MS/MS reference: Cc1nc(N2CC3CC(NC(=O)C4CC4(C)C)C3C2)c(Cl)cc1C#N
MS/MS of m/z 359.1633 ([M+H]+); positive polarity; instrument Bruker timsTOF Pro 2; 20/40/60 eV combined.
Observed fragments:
```text
69.070 (Intensität 6)
77.039 (Intensität 6)
79.054 (Intensität 11)
97.065 (Intensität 100)
168.033 (Intensität 8)
180.033 (Intensität 7)
218.048 (Intensität 4)
246.080 (Intensität 30)
263.106 (Intensität 24)
359.164 (Intensität 72)
```
Ion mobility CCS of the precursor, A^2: 186.7
